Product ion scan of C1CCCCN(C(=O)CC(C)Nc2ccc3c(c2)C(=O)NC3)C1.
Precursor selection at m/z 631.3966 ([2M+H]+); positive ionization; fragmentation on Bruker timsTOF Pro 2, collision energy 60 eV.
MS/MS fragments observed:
100.1118 (3), 126.0921 (15), 142.1232 (100), 168.1391 (16), 175.0871 (95), 316.2022 (3)
CCS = 251.8
